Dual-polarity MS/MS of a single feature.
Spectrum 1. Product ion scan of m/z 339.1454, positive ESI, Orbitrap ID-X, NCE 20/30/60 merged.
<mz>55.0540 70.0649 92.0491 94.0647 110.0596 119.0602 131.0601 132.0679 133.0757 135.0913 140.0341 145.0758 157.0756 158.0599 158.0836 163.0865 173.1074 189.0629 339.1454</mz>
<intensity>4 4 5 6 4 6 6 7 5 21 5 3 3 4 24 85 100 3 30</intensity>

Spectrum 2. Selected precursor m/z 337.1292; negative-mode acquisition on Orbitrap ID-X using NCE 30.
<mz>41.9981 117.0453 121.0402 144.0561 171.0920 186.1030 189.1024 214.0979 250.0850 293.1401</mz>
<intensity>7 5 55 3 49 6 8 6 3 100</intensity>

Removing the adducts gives 338.1381 from 339.1454 as [M+H]+, 338.1365 from 337.1292 as [M-H]-.
{"formula": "C18H18N4O3", "fragments": "from the [M-H]- precursor, 293.1401 C17H17N4O-; 189.1024 C11H13N2O-; 171.0920 C11H11N2-; 121.0402 C6H5N2O-; 41.9981 CNO-", "smiles": "CC(C)C(NC(=O)c1ccc(C(=O)O)cn1)c1nc2ccccc2[nH]1"}
